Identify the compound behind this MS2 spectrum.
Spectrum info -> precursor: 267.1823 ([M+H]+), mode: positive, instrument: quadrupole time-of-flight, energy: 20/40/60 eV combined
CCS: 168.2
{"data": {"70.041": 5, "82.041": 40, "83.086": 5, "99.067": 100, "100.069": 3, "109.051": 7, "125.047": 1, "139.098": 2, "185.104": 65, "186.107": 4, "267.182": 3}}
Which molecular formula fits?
C13H22N4O2
Proposed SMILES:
CCC(OC1CCCCC1)C(=O)NCc1nnc[nH]1
